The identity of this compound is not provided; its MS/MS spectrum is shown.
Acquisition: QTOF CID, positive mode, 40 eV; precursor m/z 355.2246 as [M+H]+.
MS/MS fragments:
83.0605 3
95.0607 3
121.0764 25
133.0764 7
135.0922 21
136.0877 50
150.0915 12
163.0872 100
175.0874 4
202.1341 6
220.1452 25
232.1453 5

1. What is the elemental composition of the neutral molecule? C19H26N6O
2. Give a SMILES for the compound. C(Nc1ncc(C)c(C)n1)C1CCC(=O)N(C2CC2)C1c1nccn1C
